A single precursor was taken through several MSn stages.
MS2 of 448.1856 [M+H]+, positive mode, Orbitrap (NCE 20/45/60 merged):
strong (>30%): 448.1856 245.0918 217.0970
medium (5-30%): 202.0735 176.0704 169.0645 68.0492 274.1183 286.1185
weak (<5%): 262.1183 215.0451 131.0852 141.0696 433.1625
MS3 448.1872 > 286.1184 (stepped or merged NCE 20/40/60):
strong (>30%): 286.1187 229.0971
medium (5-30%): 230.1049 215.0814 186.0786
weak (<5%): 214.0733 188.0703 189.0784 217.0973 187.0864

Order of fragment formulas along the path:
C25H26N3O5+ -(C10H10O2)-> C15H16N3O3+
Q: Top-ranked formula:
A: C25H25N3O5
Q: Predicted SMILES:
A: C1(=O)OC2(CCN(C(=O)c3cc(-c4cc(OC)ccc4OC)nn3C)CC2)c2ccccc21
